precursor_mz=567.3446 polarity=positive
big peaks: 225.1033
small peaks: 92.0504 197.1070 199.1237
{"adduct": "[2M+H]+", "formula": "C17H21N3O", "fragments": "225.1033 C14H13N2O+; 199.1237 C13H15N2+", "name": "2-methyl-N-(propan-2-yl)-4-{[(pyridin-3-yl)methyl]amino}benzamide", "smiles": "N(C(=O)c1ccc(NCc2cccnc2)cc1C)C(C)C", "instrument": "Bruker timsTOF Pro 2", "collision_energy": "60 eV", "ccs": "236.4"}
